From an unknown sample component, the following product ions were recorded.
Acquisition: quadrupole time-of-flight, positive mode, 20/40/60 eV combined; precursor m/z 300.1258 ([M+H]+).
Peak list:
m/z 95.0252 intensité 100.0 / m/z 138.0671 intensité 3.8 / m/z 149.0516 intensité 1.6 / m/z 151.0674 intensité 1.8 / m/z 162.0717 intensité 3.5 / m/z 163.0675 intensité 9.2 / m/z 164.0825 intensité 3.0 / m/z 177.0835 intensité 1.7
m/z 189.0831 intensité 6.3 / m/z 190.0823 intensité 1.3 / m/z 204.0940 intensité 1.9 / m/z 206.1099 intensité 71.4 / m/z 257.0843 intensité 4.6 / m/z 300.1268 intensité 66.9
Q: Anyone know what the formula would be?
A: C15H14FN5O
Q: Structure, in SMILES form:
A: N#Cc1c(F)cccc1N1CCN(C(=O)c2cc[nH]n2)CC1
